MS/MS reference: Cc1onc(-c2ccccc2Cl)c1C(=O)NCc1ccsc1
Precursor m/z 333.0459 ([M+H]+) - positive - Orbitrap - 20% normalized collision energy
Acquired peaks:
ProductMz | rel. int. | Annotation
:-: | :-: | :-:
333.046 | 12.5 | C16H14ClN2O2S+
249.042 | 7.8 | C12H10ClN2O2+
232.968 | 3.4 | 
220.016 | 100.0 | C11H7ClNO2+
178.005 | 27.9 | C9H5ClNO+
110.989 | 7.7 | 
97.010 | 64.8 | C5H5S+
79.021 | 3.4 | 
